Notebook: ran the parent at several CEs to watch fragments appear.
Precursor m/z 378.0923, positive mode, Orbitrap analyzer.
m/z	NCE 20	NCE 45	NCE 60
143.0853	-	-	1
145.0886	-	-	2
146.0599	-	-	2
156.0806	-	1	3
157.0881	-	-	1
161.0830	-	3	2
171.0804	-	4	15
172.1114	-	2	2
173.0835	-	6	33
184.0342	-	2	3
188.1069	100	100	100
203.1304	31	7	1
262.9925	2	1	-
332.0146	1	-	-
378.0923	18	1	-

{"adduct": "[M+H]+", "fragments": "203.1304 C13H17NO+; 188.1069 C12H14NO+; 171.0804 C12H11O+", "formula": "C19H20ClNO3S", "smiles": "COc1cccc2c1N(S(=O)(=O)c1ccc(Cl)cc1)C(C)(C)C=C2C"}
